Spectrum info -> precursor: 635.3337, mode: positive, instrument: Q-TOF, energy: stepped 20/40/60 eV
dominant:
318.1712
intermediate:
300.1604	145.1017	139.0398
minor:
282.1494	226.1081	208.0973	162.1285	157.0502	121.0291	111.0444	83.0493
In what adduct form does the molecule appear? [2M+H]+. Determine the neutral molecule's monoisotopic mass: 317.1627. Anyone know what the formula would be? C18H23NO4. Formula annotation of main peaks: 318.1712 C18H24NO4+; 300.1604 C18H22NO3+; 157.0502 C7H9O4+; 145.1017 C11H13+; 139.0398 C7H7O3+. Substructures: amide; alcohol; benzene ring; pyrrolidine. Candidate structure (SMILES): Cc1ccccc1C1CCCN1C(=O)C1=CC(O)C(O)C(O)C1.
